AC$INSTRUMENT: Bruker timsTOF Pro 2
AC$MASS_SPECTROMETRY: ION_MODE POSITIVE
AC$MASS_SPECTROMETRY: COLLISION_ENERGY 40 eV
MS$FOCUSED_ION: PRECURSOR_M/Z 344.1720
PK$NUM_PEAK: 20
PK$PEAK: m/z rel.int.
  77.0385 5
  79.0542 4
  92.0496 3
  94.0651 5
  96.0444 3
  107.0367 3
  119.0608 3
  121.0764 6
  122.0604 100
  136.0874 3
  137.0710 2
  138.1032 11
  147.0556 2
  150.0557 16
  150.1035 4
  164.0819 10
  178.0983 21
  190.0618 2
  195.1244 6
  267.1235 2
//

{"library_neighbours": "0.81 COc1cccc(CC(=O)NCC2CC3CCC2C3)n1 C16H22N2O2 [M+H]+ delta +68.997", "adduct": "[M+H]+", "neutral_mass": "343.1644", "formula": "C17H21N5O3", "smiles": "COc1cccc(CC(=O)NC2CC(=O)N(C)C2c2ccnn2C)n1"}
